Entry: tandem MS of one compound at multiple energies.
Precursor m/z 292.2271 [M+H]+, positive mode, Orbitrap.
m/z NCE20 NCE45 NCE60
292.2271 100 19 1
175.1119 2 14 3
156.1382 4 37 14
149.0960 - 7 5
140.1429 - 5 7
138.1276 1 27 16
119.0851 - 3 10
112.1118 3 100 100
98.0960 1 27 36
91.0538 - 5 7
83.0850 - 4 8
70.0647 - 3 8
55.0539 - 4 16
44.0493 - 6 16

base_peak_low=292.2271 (C18H30NO2+); base_peak_high=112.1118 (C7H14N+)
Q: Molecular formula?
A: C18H29NO2
Q: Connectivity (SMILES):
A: c1(C)cc(C)cc(OCC(O)CN2CCCCC2C)c1C
